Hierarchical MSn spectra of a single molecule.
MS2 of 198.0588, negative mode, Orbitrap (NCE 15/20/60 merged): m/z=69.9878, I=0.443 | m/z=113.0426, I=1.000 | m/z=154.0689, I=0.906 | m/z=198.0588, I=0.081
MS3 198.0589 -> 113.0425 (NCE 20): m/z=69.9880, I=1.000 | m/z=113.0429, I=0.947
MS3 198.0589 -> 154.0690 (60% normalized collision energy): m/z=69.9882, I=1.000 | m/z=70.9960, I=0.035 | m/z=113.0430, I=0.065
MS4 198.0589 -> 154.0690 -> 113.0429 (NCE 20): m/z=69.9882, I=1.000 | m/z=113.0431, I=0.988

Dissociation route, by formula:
C9H12NO2S- -(CO2)-> C8H12NS- -(C2H3N)-> C6H9S-
adduct	[M-H]-
formula	C9H13NO2S
smiles	Cc1nc(CC(C)C)c(C(=O)O)s1
name	2-methyl-4-(2-methylpropyl)-1,3-thiazole-5-carboxylic acid
